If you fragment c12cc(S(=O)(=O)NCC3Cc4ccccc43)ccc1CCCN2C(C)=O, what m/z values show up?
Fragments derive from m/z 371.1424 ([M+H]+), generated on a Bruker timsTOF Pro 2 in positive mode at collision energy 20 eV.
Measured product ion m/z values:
371.1433 : 33 [C20H23N2O3S+]
267.0806 : 24
255.0806 : 12
238.0538 : 38 [C11H12NO3S+]
222.0587 : 12 [C11H12NO2S+]
174.0921 : 53 [C11H12NO+]
117.0704 : 100 [C9H9+]
CCS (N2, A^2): 188.7
